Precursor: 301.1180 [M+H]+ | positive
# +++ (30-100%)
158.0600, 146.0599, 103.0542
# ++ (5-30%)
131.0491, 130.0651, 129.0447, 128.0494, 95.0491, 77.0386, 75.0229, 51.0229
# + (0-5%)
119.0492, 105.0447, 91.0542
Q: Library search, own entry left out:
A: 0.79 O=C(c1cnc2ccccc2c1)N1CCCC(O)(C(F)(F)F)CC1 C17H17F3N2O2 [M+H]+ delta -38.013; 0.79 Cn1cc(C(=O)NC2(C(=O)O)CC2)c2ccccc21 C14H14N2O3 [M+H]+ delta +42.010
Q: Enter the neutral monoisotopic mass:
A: 300.1110
Q: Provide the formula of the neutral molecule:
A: C16H16N2O4
Q: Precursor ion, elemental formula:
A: C16H17N2O4+
Q: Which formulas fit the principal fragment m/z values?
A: 158.0600 C10H8NO+, 146.0599 C9H8NO+, 130.0651 C9H8N+, 128.0494 C9H6N+, 95.0491 C6H7O+
Q: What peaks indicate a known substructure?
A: 77.0386 = phenyl
Q: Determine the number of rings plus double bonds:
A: 10
Q: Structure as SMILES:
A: O=C(O)C1CCC1C(=O)NCc1c[nH]c(=O)c2ccccc12
Q: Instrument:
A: Orbitrap ID-X, MSn scans merged into one pseudo-MS2
Q: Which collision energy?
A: merged NCE 15/20/40/60
